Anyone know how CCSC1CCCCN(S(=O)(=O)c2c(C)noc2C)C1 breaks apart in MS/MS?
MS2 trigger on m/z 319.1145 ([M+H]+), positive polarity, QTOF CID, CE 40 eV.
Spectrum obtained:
79.0553, 5 (C6H7+)
81.0711, 7 (C6H9+)
117.9964, 43 (C3H4NO2S+)
160.0070, 100 (C5H6NO3S+)
189.0338, 2 (C6H9N2O3S+)
